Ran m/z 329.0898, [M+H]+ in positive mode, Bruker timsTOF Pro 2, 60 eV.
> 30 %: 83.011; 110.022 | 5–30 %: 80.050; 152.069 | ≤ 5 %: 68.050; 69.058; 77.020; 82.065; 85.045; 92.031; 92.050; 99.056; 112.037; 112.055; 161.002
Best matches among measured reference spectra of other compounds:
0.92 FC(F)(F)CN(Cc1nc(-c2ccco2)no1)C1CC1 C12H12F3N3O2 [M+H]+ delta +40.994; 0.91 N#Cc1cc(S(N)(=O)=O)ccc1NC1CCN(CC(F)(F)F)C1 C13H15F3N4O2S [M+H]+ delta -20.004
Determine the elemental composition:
C10H15F3N4O3S
Top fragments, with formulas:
152.069 C6H9F3N+, 110.022 C3H3F3N+, 83.011 C2H2F3+
What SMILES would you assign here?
Cc1onc(N)c1S(=O)(=O)NC1CC(NCC(F)(F)F)C1
